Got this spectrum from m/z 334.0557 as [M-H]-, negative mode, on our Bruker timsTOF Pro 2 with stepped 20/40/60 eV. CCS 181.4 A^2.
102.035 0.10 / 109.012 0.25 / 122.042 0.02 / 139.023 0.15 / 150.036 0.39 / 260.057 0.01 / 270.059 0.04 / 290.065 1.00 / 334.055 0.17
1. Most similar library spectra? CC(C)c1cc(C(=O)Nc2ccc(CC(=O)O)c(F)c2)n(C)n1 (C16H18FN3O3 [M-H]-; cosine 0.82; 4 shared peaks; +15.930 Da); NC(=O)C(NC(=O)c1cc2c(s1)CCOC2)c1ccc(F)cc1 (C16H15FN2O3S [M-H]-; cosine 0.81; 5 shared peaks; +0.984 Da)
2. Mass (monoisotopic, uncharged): 335.0628
3. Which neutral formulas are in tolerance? C14H8F3N5O2 (-0.1 ppm), C16H14FNO4S (+0.7 ppm), C15H13NO8 (-3.4 ppm), C12H13F3N3O3P (-5.0 ppm), C10H23Cl2N3OS2 (-8.9 ppm); 84 CHNOPSFCl formulas within 10 ppm
4. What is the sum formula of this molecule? C16H14FNO4S
5. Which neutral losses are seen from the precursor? CO2 (carbon dioxide) to 290.065
6. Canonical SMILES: O=C(O)Cc1ccc(NC(=O)c2cc3c(s2)CCOC3)cc1F
